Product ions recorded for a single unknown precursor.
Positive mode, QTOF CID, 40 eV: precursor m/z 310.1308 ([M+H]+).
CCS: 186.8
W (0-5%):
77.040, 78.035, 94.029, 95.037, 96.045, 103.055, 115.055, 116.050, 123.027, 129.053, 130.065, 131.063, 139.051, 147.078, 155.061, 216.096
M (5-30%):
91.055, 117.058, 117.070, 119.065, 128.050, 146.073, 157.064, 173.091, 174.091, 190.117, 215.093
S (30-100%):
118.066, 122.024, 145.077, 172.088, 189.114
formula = C16H15N5O2
smiles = CC(NC(=O)c1cnccc1O)c1ccc(-n2cncn2)cc1
